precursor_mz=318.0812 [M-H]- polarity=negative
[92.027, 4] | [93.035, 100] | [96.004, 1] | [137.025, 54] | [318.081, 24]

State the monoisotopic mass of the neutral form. 319.0878. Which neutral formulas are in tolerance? C11H20F3NO2S2 (-0.9 ppm), C16H17NO4S (+2.0 ppm), C11H17F4NO3S (+6.1 ppm), C10H17ClF3N3O3 (-8.1 ppm); 57 CHNOPSFCl formulas within 10 ppm. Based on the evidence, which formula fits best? C16H17NO4S. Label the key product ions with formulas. 137.025 C7H5O3-; 93.035 C6H5O-; 92.027 C6H4O-. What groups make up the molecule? carboxylic acid; amide; benzene ring; thiophene. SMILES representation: Cc1cc(C(=O)NCCOc2ccc(C(=O)O)cc2)c(C)s1. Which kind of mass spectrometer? Bruker timsTOF Pro 2. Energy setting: stepped 20/40/60 eV. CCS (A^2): 174.8.
